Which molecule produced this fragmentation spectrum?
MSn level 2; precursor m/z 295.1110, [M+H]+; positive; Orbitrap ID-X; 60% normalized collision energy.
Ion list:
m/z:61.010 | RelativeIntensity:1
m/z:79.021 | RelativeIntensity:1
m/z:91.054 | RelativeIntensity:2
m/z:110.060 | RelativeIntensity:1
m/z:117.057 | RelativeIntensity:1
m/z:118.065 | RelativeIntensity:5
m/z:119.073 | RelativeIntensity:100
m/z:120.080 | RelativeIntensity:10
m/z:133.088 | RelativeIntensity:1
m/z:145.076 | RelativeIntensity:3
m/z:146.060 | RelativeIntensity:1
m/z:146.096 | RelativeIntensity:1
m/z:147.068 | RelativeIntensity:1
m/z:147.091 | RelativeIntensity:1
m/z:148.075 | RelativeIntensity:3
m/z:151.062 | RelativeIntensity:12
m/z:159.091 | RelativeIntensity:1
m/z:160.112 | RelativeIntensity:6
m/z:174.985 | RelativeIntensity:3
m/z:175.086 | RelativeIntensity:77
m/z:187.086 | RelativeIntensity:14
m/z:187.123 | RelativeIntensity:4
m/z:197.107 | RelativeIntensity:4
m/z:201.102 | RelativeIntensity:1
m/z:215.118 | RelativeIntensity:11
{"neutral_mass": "294.1038", "precursor_ion": "C14H19N2O3S+", "formula": "C14H18N2O3S", "smiles": "c1cc(C(=O)N2CCC(S(C)(=O)=O)C2)cc(C2CC2)n1"}
